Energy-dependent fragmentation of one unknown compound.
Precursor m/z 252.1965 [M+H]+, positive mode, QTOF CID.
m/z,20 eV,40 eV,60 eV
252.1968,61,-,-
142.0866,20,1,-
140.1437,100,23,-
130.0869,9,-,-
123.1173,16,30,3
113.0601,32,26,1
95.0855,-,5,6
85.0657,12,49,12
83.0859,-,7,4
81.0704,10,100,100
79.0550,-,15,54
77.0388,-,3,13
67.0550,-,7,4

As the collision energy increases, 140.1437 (C9H18N+) gives way to 81.0704 (C6H9+) as the dominant ion.
Dominant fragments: 142.0866 C7H12NO2+, 140.1437 C9H18N+, 123.1173 C9H15+, 113.0601 C6H9O2+, 85.0657 C5H9O+, 81.0704 C6H9+, 79.0550 C6H7+, 77.0388 C6H5+
Predicted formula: C15H25NO2
Deduced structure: O=C(NC1CC1C1CCCCC1)C1CCCOC1
